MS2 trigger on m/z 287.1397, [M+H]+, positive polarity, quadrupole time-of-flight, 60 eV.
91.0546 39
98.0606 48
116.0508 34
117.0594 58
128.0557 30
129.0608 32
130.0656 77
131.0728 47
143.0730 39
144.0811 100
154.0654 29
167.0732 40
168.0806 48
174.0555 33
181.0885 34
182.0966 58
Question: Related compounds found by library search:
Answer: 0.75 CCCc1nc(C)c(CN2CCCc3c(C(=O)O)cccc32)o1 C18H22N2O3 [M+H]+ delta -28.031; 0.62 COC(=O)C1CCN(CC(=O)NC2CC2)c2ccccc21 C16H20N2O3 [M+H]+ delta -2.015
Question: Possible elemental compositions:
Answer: C16H18N2O3 (+2.4 ppm), C13H25ClF2S (-3.3 ppm), C14H23O4P (-3.4 ppm), C14H15FN6 (-6.3 ppm), C11H24FO5P (-7.4 ppm); 30 CHNOPSFCl formulas within 10 ppm
Question: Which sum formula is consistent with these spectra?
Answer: C16H18N2O3
Question: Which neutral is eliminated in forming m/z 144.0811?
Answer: C6H9NO3
Question: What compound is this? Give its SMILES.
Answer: Cc1nc(C)c(CN2CCCc3c(C(=O)O)cccc32)o1
Question: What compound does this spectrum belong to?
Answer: 1-[(2,4-dimethyl-1,3-oxazol-5-yl)methyl]-1,2,3,4-tetrahydroquinoline-5-carboxylic acid
